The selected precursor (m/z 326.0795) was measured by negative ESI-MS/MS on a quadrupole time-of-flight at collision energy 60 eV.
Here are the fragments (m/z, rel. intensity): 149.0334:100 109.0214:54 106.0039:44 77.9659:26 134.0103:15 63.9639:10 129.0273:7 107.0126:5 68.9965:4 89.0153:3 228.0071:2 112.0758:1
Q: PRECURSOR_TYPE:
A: [M-H]-
Q: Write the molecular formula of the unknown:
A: C11H16F3N3O3S
Q: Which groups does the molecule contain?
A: sulfonamide, pyrazole, trifluoromethyl
Q: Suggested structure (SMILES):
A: CCC1OCCC1NS(=O)(=O)c1cn(C)nc1C(F)(F)F
